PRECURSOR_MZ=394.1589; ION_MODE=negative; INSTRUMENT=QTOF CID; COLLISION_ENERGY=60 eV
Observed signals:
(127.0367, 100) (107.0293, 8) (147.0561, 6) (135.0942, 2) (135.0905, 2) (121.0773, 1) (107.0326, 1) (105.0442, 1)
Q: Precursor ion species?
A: [M+HCOO]-
Q: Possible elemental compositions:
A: C10H23ClF3N7O (+0.6 ppm), C13H24F5N3S (-1.2 ppm), C18H21F2N3O2 (+1.5 ppm), C11H24N7O4P (-5.8 ppm), C16H20F5N3 (+8.5 ppm); 52 CHNOPSFCl formulas within 10 ppm
Q: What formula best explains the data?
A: C18H21F2N3O2
Q: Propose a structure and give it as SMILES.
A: Cc1c(C2OCCC2C(=O)NCCc2ccc(F)c(F)c2)cnn1C
Q: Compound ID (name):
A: (2S,3S)-N-[2-(3,4-difluorophenyl)ethyl]-2-(1,5-dimethyl-1H-pyrazol-4-yl)oxolane-3-carboxamide
